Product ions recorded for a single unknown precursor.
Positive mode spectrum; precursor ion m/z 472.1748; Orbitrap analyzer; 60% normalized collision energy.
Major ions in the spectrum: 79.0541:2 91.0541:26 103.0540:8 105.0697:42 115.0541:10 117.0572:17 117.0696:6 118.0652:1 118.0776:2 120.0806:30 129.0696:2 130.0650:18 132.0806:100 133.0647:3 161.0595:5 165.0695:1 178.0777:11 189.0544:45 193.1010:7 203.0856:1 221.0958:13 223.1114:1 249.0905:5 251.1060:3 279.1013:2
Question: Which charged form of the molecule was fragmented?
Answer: [M+H]+
Question: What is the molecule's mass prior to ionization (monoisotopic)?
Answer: 471.1682
Question: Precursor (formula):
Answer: C28H26NO6+
Question: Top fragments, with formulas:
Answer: 221.0958 C16H13O+; 189.0544 C11H9O3+; 132.0806 C9H10N+; 130.0650 C9H8N+; 120.0806 C8H10N+; 117.0572 C8H7N+; 105.0697 C8H9+; 91.0541 C7H7+
Question: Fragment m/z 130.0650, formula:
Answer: C9H8N+
Question: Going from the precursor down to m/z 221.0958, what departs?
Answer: C12H13NO5
Question: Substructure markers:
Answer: 120.0806 = phenylalanine immonium; 91.0541 = benzyl/tropylium
Question: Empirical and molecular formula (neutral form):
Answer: C28H25NO6
Question: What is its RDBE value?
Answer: 17
Question: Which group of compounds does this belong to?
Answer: Amino acids, peptides, and analogues
Question: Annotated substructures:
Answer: carboxylic acid; amide; benzene ring
Question: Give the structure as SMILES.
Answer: Cc1c(Cc2ccccc2)c(=O)oc2cc(OCC(=O)NC(Cc3ccccc3)C(=O)O)ccc12
